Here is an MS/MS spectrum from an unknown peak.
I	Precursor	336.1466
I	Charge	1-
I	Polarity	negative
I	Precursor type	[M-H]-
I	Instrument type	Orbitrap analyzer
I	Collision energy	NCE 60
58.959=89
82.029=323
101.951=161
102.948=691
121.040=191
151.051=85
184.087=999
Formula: C18H19N5O2
Smiles: Cc1oncc1C(=O)NCCn1nc(-c2ccccn2)cc1C1CC1
